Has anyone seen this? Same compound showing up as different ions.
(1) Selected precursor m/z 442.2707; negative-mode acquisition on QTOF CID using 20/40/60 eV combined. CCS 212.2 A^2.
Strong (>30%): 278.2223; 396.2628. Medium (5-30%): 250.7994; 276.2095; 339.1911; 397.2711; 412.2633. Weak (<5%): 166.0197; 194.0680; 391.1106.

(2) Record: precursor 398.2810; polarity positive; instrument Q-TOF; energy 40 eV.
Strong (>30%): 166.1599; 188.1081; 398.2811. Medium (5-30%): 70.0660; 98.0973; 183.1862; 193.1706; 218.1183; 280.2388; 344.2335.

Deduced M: 397.2725 from 442.2707 as [M+HCOO]-; 397.2737 from 398.2810 as [M+H]+.
Q: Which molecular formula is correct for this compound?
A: C24H35N3O2
Q: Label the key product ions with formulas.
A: from the [M+H]+ precursor, 280.2388 C16H30N3O+; 188.1081 C12H14NO+; 166.1599 C11H20N+; 98.0973 C6H12N+; 70.0660 C4H8N+
Q: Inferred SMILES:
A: CC(NC(=O)C1CCCN1C(=O)Cc1ccccc1)C1CCCN(C2CCC2)C1
